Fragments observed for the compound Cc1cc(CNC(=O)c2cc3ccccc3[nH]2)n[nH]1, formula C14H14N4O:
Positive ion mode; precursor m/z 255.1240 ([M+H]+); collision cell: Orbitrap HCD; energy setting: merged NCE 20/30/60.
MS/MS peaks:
short (≤ 5 %) at m/z 65.0383 / 118.0650 / 212.1184.
medium (5–30 %) at m/z 112.0867 / 113.0708 / 134.0597 / 138.0659 / 210.1028 / 238.0977 / 255.1243.
tall (> 30 %) at m/z 89.0382 / 95.0602 / 116.0492 / 144.0443.
